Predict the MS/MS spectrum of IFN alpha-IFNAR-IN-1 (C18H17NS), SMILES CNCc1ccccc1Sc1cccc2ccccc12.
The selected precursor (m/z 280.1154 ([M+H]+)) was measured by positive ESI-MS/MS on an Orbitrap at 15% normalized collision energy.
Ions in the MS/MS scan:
faint (below 5%):
216.094
moderate (5-30%):
247.058 [C17H11S+], 280.116 [C18H18NS+]
intense (above 30% of base peak):
249.073 [C17H13S+]
